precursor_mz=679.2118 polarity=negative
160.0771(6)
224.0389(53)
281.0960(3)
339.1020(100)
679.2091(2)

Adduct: [2M-H]-
Formula: C15H20N2O5S
Fragments: 339.1020 C15H19N2O5S-; 224.0389 C10H10NO3S-; 160.0771 C10H10NO-
Smiles: C1CC(=O)Nc2ccc(S(=O)(=O)N(CCC)CC(=O)O)cc2C1
Instrument: Bruker timsTOF Pro 2
Collision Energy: stepped 20/40/60 eV
Ccs: 243.3
